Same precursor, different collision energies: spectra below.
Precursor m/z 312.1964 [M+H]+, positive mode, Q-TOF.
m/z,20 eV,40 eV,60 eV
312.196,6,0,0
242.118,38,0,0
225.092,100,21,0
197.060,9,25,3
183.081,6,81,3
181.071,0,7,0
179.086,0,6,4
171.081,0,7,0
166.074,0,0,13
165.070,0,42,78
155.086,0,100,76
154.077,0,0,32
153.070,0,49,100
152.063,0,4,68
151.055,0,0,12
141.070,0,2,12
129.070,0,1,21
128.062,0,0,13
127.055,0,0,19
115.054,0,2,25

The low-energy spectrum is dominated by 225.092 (C15H13O2+), the high-energy spectrum by 153.070 (C12H9+).
From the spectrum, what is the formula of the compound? C20H25NO2. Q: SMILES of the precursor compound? C(CC(=O)NC(C)(C)CC)Oc1ccccc1-c1ccccc1.
